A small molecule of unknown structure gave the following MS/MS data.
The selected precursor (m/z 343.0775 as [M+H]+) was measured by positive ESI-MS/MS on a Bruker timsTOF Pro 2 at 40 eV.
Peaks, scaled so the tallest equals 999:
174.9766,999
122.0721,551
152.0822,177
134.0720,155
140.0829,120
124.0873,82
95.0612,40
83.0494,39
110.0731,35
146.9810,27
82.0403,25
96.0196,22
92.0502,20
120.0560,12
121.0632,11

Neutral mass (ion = [M+H]+): 343.0775 - 1.0073 = 342.0702 Da.
Mass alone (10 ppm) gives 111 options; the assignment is C14H13ClF2N4O2, error +2.1 ppm, RDBE 9.
Given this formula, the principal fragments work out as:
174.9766 C7H2ClF2O+, loss of C7H12N4O
152.0822 C7H10N3O+, loss of C7H4ClF2NO
124.0873 C6H10N3+, loss of C8H4ClF2NO2
83.0494 C5H7O+, loss of C9H7ClF2N4O
Which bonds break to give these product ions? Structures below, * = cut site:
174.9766 *C(=O)c1cc(F)c(Cl)cc1F
152.0822 *CC1CCOC1c1ncn[nH]1
83.0494 *CC1CCOC1*
It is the C14H13ClF2N4O2 compound drawn as O=C(NCC1CCOC1c1ncn[nH]1)c1cc(F)c(Cl)cc1F.
